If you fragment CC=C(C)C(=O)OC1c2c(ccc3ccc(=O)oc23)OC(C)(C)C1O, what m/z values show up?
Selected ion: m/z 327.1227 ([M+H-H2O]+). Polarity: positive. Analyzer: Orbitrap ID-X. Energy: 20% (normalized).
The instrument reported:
strong (>30%): 83.0488 [C5H7O+]
medium (5-30%): 227.0706 [C14H11O3+] 55.0540 [C4H7+] 327.1230 [C19H19O5+]
weak (<5%): 245.0809 [C14H13O4+] 258.0516 [C14H10O5+] 215.0704 [C13H11O3+]
